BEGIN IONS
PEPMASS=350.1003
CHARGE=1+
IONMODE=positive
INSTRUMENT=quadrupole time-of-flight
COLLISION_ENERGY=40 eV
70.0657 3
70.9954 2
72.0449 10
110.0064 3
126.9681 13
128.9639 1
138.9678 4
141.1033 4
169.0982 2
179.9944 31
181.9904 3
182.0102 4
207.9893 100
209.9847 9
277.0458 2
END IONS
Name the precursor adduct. [M+H]+
Anything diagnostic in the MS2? 70.0657 = pyrrolinium (proline/pyrrolidine immonium)
Provide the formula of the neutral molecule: C16H19N3O2S2
Proposed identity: N,N-dimethyl-1-[4-methyl-2-(thiophen-2-yl)-1,3-thiazole-5-carbonyl]pyrrolidine-2-carboxamide
In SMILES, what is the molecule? N1(C(=O)c2sc(-c3cccs3)nc2C)CCCC1C(=O)N(C)C
